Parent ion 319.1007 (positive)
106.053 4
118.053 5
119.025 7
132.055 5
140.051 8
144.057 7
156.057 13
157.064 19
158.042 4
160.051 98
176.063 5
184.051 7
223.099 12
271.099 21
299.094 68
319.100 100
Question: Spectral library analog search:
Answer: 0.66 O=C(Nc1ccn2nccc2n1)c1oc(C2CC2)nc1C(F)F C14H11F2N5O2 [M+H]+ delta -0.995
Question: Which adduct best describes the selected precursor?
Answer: [M+H]+
Question: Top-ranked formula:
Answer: C15H12F2N4O2
Question: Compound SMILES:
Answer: O=C(Nc1cccc2nccn12)c1oc(C2CC2)nc1C(F)F
Question: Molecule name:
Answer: 2-cyclopropyl-4-(difluoromethyl)-N-{imidazo[1,2-a]pyridin-5-yl}-1,3-oxazole-5-carboxamide
Question: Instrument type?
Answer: Bruker timsTOF Pro 2
Question: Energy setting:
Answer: stepped 20/40/60 eV
Question: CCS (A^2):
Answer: 173.2
